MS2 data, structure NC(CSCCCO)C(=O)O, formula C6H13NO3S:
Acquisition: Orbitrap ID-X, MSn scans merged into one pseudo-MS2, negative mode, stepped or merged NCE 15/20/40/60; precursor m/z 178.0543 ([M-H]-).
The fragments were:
30-100%:
91.022
5-30%:
89.006 / 178.054
0-5%:
43.019
